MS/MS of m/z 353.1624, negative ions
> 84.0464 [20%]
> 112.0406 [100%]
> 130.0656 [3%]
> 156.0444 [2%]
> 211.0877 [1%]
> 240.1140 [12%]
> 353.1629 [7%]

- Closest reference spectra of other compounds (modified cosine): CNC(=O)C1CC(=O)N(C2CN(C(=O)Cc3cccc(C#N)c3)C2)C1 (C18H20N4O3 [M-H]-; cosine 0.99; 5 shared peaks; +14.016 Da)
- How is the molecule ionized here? [M-H]-
- Uncharged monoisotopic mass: 354.1692
- What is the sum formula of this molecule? C19H22N4O3
- Exercise: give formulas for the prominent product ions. 240.1140 C14H14N3O-, 112.0406 C5H6NO2-, 84.0464 C4H6NO-
- Detected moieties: amide, lactam, nitrile, benzene ring
- Annotated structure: CNC(=O)C1CC(=O)N(C2CN(C(=O)Cc3ccccc3CC#N)C2)C1
- Instrument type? Bruker timsTOF Pro 2
- Energy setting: 20/40/60 eV combined
- Collision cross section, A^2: 179.9
